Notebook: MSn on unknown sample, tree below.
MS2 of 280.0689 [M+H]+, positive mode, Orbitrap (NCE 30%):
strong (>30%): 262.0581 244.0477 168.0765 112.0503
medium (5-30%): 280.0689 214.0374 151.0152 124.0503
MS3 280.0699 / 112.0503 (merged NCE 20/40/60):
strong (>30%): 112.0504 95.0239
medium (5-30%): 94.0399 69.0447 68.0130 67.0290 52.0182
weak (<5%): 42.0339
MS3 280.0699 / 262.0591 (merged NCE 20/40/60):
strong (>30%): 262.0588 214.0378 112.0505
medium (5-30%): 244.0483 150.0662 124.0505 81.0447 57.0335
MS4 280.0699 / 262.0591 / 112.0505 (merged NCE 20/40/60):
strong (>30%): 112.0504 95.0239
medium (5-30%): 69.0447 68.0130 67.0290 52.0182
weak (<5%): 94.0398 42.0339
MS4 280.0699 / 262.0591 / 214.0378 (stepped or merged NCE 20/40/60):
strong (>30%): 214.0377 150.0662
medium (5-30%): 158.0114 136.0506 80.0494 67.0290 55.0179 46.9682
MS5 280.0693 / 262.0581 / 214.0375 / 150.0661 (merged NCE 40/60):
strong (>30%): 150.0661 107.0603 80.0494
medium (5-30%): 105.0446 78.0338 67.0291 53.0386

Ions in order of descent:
C8H15N3O6P+, minus C4H9O5P gives C4H6N3O+
C8H15N3O6P+, minus H2O gives C8H13N3O5P+, minus C4H7O4P gives C4H6N3O+
C8H15N3O6P+, minus H2O gives C8H13N3O5P+, minus CH4O2 gives C7H9N3O3P+, minus HO2P gives C7H8N3O+
FORMULA	C8H14N3O6P
CLASS	Pyrimidines and pyrimidine derivatives
NAME	Cidofovir
SMILES	c1cc(N)nc(=O)n1CC(CO)OCP(=O)(O)O
